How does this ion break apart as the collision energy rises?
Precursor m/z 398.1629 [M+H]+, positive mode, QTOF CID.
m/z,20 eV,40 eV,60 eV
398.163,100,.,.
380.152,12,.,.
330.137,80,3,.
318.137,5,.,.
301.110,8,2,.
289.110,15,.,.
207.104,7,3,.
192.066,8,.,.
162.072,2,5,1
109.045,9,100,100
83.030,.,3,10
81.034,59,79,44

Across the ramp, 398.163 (C20H21FN5O3+) is the base peak at the low end and 109.045 (C7H6F+) at the high end.
1. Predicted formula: C20H20FN5O3
2. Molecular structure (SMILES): Cc1c(NC(=O)C2CC(=O)N(Cc3ccco3)C2)nnn1Cc1ccccc1F
